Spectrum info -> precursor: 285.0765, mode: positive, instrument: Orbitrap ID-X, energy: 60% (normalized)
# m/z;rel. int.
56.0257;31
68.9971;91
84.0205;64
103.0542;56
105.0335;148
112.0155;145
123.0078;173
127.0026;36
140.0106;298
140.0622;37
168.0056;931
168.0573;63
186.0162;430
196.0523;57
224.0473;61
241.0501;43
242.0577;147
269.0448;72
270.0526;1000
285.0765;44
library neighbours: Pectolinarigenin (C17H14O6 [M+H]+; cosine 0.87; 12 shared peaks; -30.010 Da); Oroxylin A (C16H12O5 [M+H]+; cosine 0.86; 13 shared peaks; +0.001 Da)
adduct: [M+H]+
candidate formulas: C17H8N4O (-2.1 ppm), C16H12O5 (+2.6 ppm), C11H13ClF4N2 (-3.9 ppm); 20 CHNOPSFCl formulas within 5 ppm
formula: C16H12O5
fragments: 270.0526 C15H10O5+; 269.0448 C15H9O5+; 242.0577 C14H10O4+
class: O-methylated flavonoids
np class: Shikimates and Phenylpropanoids; Flavonoids; Flavones
name: Negletein
smiles: COc1cc2oc(-c3ccccc3)cc(=O)c2c(O)c1O
reported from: Desmos cochinchinensis, Desmos dumosus and others
